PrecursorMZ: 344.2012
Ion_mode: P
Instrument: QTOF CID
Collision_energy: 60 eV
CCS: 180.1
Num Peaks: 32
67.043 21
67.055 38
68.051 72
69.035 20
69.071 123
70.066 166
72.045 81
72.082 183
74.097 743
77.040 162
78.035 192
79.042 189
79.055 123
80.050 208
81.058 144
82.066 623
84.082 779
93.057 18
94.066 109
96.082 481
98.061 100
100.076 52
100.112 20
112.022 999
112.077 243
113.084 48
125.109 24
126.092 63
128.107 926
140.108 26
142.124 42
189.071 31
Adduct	[M+H]+
Formula	C16H29N3O3S
Fragments	128.107 C7H14NO+; 112.022 C5H6NS+; 84.082 C5H10N+; 82.066 C5H8N+; 74.097 C4H12N+
Diagnostic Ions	84.082 = tetrahydropyridinium (piperidine type)
Rdbe	4
Smiles	CCN(CC)C(=O)C1CCN(S(=O)(=O)CC(C)(C)CC#N)CC1
